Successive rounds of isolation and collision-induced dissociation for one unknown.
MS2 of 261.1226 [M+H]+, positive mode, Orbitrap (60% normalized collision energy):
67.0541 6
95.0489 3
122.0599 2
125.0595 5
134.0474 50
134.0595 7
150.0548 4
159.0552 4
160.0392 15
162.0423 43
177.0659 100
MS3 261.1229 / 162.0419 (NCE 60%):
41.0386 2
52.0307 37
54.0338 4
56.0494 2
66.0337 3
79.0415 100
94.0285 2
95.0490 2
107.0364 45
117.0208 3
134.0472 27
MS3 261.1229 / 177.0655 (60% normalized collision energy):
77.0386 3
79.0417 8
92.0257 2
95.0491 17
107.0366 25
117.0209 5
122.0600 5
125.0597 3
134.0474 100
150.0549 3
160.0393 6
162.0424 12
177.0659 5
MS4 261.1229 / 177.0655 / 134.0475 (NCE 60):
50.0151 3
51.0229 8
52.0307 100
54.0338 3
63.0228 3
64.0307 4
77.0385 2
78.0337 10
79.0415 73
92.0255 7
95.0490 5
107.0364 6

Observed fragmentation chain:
C14H17N2O3+, minus C6H11O gives C8H6N2O2+
C14H17N2O3+, minus C5H8O gives C9H9N2O2+, minus C2H3O gives C7H6N2O+
Q: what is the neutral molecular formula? C14H16N2O3. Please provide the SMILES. COc1ccc2c(=O)n(CC3(O)CCC3)cnc2c1.
